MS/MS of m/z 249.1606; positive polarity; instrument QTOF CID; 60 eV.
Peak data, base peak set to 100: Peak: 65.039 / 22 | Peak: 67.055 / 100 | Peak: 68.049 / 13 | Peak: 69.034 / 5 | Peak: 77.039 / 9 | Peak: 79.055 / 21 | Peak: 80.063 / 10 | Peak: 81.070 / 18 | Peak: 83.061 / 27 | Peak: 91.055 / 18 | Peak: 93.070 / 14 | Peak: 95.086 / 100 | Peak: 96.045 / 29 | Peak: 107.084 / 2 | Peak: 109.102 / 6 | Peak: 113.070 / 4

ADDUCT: [M+H]+
NEUTRAL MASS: 248.1525
FRAGMENTS: 95.086 C7H11+; 83.061 C4H7N2+; 79.055 C6H7+; 67.055 C5H7+; 65.039 C5H5+
FORMULA: C14H20N2O2
RDBE: 6
SMILES: o1nc(C2CCOC2)nc1CC1CC2CCC1C2
